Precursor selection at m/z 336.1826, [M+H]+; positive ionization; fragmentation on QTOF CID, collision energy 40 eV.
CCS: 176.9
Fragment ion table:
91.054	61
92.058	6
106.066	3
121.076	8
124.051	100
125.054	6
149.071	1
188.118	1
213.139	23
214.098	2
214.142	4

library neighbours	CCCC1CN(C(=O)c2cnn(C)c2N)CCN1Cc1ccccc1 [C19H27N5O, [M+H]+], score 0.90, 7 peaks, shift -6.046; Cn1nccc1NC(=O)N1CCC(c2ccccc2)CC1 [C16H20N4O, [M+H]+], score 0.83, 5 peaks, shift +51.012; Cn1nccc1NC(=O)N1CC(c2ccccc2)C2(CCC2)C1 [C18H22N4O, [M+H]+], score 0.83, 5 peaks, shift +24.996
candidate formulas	C19H21N5O (+2.1 ppm), C15H29NO5S (-3.9 ppm), C16H27F2NO2S (+6.8 ppm), C17H31Cl2NO (-8.8 ppm); 26 CHNOPSFCl formulas within 10 ppm
formula	C19H21N5O
fragments	213.139 C14H17N2+, 124.051 C5H6N3O+, 91.054 C7H7+
diagnostic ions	91.054 = benzyl/tropylium
rdbe	12
smiles	Cc1cccc(CN(Cc2ccccc2)C(=O)c2cnn(C)c2N)n1
name	5-amino-N-benzyl-1-methyl-N-[(6-methylpyridin-2-yl)methyl]-1H-pyrazole-4-carboxamide
